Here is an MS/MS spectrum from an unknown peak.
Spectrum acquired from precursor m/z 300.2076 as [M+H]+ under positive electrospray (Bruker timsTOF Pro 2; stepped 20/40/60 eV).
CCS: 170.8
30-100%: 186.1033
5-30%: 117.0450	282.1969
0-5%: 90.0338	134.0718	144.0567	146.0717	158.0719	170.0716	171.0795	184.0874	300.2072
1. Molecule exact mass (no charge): 299.1998
2. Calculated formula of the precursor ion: C18H26N3O+
3. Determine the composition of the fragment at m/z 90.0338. C6H4N+
4. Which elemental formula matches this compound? C18H25N3O
5. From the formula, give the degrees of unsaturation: 8
6. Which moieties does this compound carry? alcohol; aniline nitrogen; nitrile; pyridine; pyrrolidine
7. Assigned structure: Cc1ccc(N2CCCC2C2CCCCC2(C)O)nc1C#N
